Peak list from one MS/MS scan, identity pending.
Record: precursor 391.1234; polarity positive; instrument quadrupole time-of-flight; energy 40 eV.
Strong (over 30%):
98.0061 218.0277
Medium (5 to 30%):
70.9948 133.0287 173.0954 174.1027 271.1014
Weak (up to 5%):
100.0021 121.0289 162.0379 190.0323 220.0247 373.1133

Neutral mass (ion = [M+H]+): 391.1234 - 1.0073 = 390.1161 Da.
The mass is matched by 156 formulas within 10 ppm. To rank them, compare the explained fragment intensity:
C18H19FN4O3S -0.2 ppm, 100%
C17H21ClF2N2O4 +0.9 ppm, 100%
C16H21F2N2O5P +1.3 ppm, 100%
C19H23N2O3PS -1.5 ppm, 100%
C21H18N4O2S +2.8 ppm, 100%
Candidate C21H18N4O2S preferred (+2.8 ppm, RDBE 15); candidates such as C18H19FN4O3S achieve the same coverage only with more heteroatom kinds.
Major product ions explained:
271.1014 C14H15N4S+, loss of C7H4O2
218.0277 C11H8NO2S+, loss of C10H11N3
174.1027 C10H12N3+, loss of C11H7NO2S
133.0287 C8H5O2+, loss of C13H14N4S
98.0061 C4H4NS+, loss of C17H15N3O2
Bond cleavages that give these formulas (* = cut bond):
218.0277 *C(=O)c1ccccc1OCc1cscn1
174.1027 *Nc1nn(-c2ccccc2)cc1C
133.0287 *COc1ccccc1C(*)=O
98.0061 *Cc1cscn1
Final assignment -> N-(4-methyl-1-phenyl-1H-pyrazol-3-yl)-2-[(1,3-thiazol-4-yl)methoxy]benzamide, C21H18N4O2S, Cc1cn(-c2ccccc2)nc1NC(=O)c1ccccc1OCc1cscn1
